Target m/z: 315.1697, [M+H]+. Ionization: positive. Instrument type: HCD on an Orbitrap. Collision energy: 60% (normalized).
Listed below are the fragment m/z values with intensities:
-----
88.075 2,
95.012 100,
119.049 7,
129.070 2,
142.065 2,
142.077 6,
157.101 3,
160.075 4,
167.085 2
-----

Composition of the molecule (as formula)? C18H22N2O3
Inferred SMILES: Cc1ccc(C(CNC(=O)c2ccco2)N2CCOCC2)cc1
